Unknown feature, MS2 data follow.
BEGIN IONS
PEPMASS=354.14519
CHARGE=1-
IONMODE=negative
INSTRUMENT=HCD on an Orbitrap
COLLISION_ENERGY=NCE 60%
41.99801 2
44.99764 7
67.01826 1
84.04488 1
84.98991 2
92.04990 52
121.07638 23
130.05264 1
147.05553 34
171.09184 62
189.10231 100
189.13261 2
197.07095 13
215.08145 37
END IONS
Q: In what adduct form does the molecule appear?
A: [M+HCOO]-
Q: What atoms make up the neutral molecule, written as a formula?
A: C18H19N3O2
Q: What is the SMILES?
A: Cc1c(NC(=O)Nc2ccccc2)cccc1NC(=O)C1CC1
